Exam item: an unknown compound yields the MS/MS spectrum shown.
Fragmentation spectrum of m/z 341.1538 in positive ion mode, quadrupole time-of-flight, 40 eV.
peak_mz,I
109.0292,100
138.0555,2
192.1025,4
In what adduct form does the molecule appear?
[M+H]+
What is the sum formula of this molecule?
C16H24N2O4S
Functional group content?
amide, sulfonamide, piperidine, furan
Connectivity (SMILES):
Cc1ccoc1C(=O)N1CCC(S(=O)(=O)N2CCCCC2)CC1
